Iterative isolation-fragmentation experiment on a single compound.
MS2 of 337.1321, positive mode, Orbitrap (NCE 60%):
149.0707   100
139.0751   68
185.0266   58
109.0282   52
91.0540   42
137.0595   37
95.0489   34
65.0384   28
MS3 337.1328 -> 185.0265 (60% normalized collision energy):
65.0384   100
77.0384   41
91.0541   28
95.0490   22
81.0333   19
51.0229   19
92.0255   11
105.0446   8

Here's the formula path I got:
C15H21N4O3S+ -(C7H12N4)-> C8H9O3S+
Adduct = [M+H]+
Formula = C15H20N4O3S
Smiles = CCOc1ccc(S(=O)(=O)N2CCC(n3ccnn3)CC2)cc1
